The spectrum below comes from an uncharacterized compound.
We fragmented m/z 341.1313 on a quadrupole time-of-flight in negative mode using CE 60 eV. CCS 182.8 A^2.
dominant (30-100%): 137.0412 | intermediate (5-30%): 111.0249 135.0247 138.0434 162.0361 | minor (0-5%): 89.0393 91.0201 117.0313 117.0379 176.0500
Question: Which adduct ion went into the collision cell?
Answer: [M-H]-
Question: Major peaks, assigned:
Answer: 137.0412 C8H6FO-, 135.0247 C8H4FO-, 111.0249 C6H4FO-
Question: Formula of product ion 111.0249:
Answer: C6H4FO-
Question: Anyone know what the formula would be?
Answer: C19H19FN2O3
Question: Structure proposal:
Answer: O=C(Cc1ccccc1)NCCNC(=O)C1Cc2cc(F)ccc2O1
